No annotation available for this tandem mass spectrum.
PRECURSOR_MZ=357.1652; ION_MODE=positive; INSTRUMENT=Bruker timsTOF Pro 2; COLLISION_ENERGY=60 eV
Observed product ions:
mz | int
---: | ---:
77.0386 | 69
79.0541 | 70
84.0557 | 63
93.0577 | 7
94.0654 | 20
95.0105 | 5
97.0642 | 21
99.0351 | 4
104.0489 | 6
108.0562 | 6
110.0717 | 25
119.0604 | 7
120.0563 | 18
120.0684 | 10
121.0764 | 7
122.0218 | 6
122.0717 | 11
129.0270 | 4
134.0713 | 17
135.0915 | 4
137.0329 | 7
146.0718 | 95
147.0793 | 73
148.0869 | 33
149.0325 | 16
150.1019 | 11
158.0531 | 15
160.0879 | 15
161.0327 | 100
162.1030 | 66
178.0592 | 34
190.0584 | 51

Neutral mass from [M+H]+: 357.1652 - 1.0073 = 356.1579 Da.
Of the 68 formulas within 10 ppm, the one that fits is C15H19F3N6O (+1.9 ppm, RDBE 8).
Can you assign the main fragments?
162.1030 C9H12N3+, loss of C6H8F3N3O
161.0327 C6H4F3N2+, loss of C9H16N4O
146.0718 C8H8N3+, loss of C7H12F3N3O
79.0541 C6H7+, loss of C9H13F3N6O
77.0386 C6H5+, loss of C9H15F3N6O
In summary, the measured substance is Cc1nc(NCC2CC(c3nncn3C)CC2O)cc(C(F)(F)F)n1, of composition C15H19F3N6O.
